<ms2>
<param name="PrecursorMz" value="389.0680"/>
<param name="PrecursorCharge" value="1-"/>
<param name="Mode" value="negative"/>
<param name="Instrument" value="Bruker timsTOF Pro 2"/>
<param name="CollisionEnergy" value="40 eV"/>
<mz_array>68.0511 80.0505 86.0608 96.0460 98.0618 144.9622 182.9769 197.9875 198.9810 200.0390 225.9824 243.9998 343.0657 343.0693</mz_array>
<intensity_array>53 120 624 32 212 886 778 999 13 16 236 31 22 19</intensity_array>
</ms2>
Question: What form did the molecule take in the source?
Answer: [M+HCOO]-
Question: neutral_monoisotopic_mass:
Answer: 344.0694
Question: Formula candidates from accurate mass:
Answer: C15H18Cl2N2O3 (+1.0 ppm), C16H15F3O3S (+1.2 ppm), C13H20Cl2F2N2S (+1.6 ppm), C15H13N4O4P (+6.8 ppm); 116 CHNOPSFCl formulas within 10 ppm
Question: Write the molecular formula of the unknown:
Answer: C15H18Cl2N2O3
Question: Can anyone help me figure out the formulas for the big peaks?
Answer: 197.9875 C9H6Cl2N-, 182.9769 C9H5Cl2-, 144.9622 C6H3Cl2-
Question: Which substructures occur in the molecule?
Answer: alcohol, urea, benzene ring, morpholine, aryl chloride
Question: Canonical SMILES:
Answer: O=C(NC1CCc2c1ccc(Cl)c2Cl)N1CCOC(CO)C1
Question: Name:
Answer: N-(4,5-dichloro-2,3-dihydro-1H-inden-1-yl)-2-(hydroxymethyl)morpholine-4-carboxamide
